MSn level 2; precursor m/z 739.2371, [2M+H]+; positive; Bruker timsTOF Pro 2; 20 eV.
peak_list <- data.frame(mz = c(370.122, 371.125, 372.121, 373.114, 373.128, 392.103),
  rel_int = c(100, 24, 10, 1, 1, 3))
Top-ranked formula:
C19H19N3O3S
